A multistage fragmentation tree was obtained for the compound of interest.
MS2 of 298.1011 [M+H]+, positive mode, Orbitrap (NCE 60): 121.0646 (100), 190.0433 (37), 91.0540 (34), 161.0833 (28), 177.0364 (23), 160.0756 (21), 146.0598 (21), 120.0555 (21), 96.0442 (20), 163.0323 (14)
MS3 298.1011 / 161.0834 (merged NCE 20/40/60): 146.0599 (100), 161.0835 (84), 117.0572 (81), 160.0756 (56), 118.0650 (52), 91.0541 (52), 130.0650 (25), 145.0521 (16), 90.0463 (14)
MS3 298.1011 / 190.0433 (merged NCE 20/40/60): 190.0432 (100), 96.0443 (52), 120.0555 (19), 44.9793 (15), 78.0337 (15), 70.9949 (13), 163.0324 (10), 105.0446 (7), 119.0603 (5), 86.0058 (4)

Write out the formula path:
C16H16N3OS+, minus C7H8O gives C9H8N3S+
1. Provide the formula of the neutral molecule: C16H15N3OS
2. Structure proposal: c1cc(Cc2csc(Nc3ccccn3)n2)cc(OC)c1
3. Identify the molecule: 4-(3-methoxybenzyl)-N-(pyridin-2-yl)thiazol-2-amine
